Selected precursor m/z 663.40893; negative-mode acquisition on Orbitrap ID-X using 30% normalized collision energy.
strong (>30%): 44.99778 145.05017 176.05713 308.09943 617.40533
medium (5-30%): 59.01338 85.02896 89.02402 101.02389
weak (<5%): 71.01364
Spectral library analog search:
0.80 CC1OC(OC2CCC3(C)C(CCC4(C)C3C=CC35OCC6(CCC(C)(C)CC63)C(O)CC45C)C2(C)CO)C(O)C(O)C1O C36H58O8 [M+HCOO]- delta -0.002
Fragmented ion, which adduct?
[M+HCOO]-
Exact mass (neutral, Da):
618.4132
Provide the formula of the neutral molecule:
C36H58O8
Give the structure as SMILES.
CC1OC(OC2CCC3(C)C(CCC4(C)C3C=CC3=C5CC(C)(C)CCC5(CO)C(O)CC34C)C2(C)CO)C(O)C(O)C1O
Title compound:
Prosapogenin D
Anyone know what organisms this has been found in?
Bupleurum chinense, Bupleurum smithii
